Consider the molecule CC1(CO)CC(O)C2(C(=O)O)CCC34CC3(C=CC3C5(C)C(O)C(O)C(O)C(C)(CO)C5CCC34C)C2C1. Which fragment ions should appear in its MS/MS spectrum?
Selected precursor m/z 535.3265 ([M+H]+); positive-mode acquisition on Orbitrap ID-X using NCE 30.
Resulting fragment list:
173.1326 100 C13H17+
119.0854 90 C9H11+
159.1168 84 C12H15+
161.0960 76 C11H13O+
205.1228 74 C13H17O2+
171.1167 69 C13H15+
161.1322 67 C12H17+
417.2808 59
433.2745 57 C29H37O3+
229.1589 56 C16H21O+
387.2687 54
435.2901 52 C29H39O3+
463.2847 50 C30H39O4+
259.1694 50 C17H23O2+
217.1226 48 C14H17O2+
453.3006 47 C29H41O4+
